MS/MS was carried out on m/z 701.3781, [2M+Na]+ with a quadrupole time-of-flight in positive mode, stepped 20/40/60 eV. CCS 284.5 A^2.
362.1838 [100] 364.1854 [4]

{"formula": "C20H25N3O2", "precursor_ion": "C40H50N6NaO4+"}
